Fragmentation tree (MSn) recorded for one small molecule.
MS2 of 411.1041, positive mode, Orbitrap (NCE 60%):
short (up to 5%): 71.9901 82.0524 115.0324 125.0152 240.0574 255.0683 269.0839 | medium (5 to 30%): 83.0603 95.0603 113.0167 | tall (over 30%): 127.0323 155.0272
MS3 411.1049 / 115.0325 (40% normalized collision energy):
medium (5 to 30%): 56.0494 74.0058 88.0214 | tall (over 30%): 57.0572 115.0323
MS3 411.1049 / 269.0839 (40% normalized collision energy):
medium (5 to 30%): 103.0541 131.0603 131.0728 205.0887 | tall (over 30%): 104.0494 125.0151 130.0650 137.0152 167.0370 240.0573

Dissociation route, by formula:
C21H20ClN4OS+, minus C17H13ClN2O gives C4H7N2S+
C21H20ClN4OS+, minus C5H6N2OS gives C16H14ClN2+
- How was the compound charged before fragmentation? [M+H]+
- Predicted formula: C21H19ClN4OS
- Assigned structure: Cn1ccnc1SCC(=O)N1N=C(c2ccccc2)CC1c1ccc(Cl)cc1
